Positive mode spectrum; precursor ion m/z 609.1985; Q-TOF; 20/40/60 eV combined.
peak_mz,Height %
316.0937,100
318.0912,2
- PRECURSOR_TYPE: [2M+Na]+
- MolecularFormula: C13H16ClN5O
- Which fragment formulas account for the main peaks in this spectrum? 316.0937 C13H16ClN5NaO+
